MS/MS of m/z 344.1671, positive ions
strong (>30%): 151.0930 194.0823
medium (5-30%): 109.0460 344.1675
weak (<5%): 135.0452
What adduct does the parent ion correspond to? [M+H]+. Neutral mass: 343.1584. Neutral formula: C20H22FNO3. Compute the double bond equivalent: 10. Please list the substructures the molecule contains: amide; benzene ring; aryl fluoride. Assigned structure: CC(C)C(c1ccc(F)cc1)N(C)C(=O)Cc1ccc2c(c1)OCO2. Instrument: Bruker timsTOF Pro 2. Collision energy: 20 eV.
